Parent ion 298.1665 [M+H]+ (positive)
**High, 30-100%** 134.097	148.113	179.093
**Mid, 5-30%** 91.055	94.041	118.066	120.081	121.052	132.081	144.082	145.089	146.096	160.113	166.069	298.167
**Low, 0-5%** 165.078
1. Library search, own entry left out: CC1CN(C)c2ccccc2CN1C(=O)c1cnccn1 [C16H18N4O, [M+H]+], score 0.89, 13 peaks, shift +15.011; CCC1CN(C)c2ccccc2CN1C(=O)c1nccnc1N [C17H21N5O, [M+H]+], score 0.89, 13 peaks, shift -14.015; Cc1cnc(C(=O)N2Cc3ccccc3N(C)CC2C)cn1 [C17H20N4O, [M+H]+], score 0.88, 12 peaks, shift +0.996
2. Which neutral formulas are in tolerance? C16H19N5O (+0.9 ppm), C15H24ClN3O (-5.3 ppm), C13H25F2NO2S (+6.1 ppm), C10H24ClN5O3 (+8.3 ppm), C9H24N5O4P (+8.9 ppm); 19 CHNOPSFCl formulas within 10 ppm
3. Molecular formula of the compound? C16H19N5O
4. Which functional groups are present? amide, aniline nitrogen, benzene ring
5. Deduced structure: CC1CN(C)c2ccccc2CN1C(=O)c1nccnc1N
6. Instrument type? Bruker timsTOF Pro 2
7. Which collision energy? 20/40/60 eV combined
8. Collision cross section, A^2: 170.8
